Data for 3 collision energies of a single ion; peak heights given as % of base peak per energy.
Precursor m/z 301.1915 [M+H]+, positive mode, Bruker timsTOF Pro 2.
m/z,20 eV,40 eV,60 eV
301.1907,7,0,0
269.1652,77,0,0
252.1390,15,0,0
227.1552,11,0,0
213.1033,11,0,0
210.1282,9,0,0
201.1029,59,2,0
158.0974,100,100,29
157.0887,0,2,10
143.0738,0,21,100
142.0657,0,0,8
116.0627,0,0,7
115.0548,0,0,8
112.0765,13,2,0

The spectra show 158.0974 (C11H12N+) as the strongest signal at low energy, with 143.0738 (C10H9N+) taking its place at high energy.
{"formula": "C18H24N2O2", "smiles": "COC1(CC(=O)NCCc2c[nH]c3c(C)cccc23)CCC1", "name": "2-(1-methoxycyclobutyl)-N-[2-(7-methyl-1H-indol-3-yl)ethyl]acetamide"}
